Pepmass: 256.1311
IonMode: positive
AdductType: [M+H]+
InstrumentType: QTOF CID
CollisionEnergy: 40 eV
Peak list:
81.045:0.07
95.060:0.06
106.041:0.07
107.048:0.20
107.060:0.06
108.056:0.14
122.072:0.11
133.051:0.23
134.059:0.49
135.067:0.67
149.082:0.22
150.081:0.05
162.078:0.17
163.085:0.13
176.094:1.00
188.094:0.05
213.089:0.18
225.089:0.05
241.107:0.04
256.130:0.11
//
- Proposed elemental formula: C12H13N7
- Precursor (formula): C12H14N7+
- Which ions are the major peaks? 176.094 C8H10N5+; 135.067 C6H7N4+; 134.059 C6H6N4+; 133.051 C6H5N4+; 107.048 C5H5N3+
- How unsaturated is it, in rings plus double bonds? 10
- Which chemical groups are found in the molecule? imidazole; pyrimidine
- Structure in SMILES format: CN(Cc1ncccn1)c1ncnc2c1ncn2C
